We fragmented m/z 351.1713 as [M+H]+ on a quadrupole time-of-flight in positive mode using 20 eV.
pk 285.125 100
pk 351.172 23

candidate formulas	C14H22N8OS (+0.8 ppm), C11H23FN8O2S (-2.4 ppm), C21H22N2O3 (+2.8 ppm), C13H26F4N2O2S (-3.1 ppm), C18H26N2O3S (-6.8 ppm); 55 CHNOPSFCl formulas within 10 ppm
formula	C21H22N2O3
fragments	285.125 C16H17N2O3+
groups	amide, methoxy, benzene ring, pyridine
smiles	COc1cc(C)ccc1Oc1ccc(NC(=O)C2CC3C=CC2C3)cn1
